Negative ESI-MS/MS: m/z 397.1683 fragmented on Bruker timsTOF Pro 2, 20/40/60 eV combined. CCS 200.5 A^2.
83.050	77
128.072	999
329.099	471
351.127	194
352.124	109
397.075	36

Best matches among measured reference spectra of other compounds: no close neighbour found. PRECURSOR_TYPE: [M+Cl]-. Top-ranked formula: C23H26N2O2. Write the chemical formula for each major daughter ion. 128.072 C6H10NO2-, 83.050 C5H7O-. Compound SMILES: c1ccc2c(c1)C1CC(CNC(=O)C3(N)CCOCC3)C2c2ccccc21.
